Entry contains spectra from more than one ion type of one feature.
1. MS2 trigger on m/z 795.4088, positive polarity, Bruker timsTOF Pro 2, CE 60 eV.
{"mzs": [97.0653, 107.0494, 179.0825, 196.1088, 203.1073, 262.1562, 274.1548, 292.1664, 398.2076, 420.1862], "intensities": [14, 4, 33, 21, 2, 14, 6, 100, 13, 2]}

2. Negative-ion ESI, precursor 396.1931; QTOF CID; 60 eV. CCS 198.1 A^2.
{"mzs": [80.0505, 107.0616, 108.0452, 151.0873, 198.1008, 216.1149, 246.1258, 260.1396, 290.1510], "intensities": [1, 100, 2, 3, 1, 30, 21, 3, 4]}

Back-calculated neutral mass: 397.2008 from 795.4088 as [2M+H]+; 397.2004 from 396.1931 as [M-H]-.
Formula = C22H27N3O4
Fragments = from the [2M+H]+ precursor, 292.1664 C15H22N3O3+; 262.1562 C14H20N3O2+; 196.1088 C9H14N3O2+; 179.0825 C9H11N2O2+; 97.0653 C6H9O+
Smiles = [nH]1nc(C(=O)N2Cc3ccccc3OC3(CCOCC3)C2)c2c1C(C)OC(C)C2
